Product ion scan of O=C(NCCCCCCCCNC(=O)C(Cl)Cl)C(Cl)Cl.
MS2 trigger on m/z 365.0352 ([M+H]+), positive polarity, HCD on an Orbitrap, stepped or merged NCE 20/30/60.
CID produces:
peak_mz	int (%)	Ion
55.054	17	C4H7+
63.995	18	CH3ClN+
69.070	100	C5H9+
74.023	5
82.945	5	CHCl2+
111.117	29	C8H15+
127.967	41	C2H4Cl2NO+
139.967	35	C3H4Cl2NO+
184.134	7	C10H18NO2+
238.077	58	C10H18Cl2NO+
365.035	25	C12H21Cl4N2O2+
